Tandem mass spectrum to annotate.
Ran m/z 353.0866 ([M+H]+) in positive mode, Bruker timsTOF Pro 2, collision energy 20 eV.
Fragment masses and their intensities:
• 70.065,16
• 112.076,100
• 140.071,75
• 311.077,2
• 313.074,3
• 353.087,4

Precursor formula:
C16H22BrN2O2+
Major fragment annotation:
140.071 C7H10NO2+, 112.076 C6H10NO+, 70.065 C4H8N+
What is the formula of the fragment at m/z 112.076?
C6H10NO+
To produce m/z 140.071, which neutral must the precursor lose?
C9H12BrN
Identify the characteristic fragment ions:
70.065 = pyrrolinium (proline/pyrrolidine immonium)
Molecular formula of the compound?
C16H21BrN2O2
Rings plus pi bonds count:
7
Structural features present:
amide; benzene ring; pyrrolidine; aryl bromide
Putative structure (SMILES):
CC(=O)N1CCCC1C(=O)NC(C)Cc1ccc(Br)cc1
